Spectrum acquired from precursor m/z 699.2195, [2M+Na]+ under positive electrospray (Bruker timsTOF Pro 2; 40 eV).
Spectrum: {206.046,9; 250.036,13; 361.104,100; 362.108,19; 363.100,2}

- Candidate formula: C15H19ClN4O3
